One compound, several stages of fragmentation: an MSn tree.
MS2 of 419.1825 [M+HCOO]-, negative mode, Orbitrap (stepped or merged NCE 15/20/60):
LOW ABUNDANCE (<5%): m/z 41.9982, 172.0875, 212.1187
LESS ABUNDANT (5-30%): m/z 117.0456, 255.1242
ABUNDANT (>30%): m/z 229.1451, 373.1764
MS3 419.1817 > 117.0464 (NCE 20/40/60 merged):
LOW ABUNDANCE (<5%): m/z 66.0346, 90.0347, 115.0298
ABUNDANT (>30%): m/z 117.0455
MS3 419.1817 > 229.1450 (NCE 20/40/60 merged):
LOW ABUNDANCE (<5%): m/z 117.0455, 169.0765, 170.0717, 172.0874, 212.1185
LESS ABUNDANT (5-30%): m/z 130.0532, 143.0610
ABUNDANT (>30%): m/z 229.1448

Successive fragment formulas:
C22H23N6O3- -(C15H18N4O3)-> C7H5N2-
C22H23N6O3- -(C9H6N2O3)-> C13H17N4-
1. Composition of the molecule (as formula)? C21H22N6O
2. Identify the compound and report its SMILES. CN1CCC(NC(=O)Nc2ccc(C#N)cc2)CC1c1nc2ccccc2[nH]1
3. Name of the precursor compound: Glasdegib
